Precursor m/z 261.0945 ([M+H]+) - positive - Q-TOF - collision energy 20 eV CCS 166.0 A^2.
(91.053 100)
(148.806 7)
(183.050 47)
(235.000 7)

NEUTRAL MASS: 260.0871
FORMULA: C15H16O2S
FRAGMENTS: 91.053 C7H7+
DIAGNOSTIC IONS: 91.053 = benzyl/tropylium
SMILES: Cc1ccc(S(=O)(=O)Cc2ccccc2)c(C)c1
NAME: 2,4-dimethyl-1-phenylmethanesulfonylbenzene
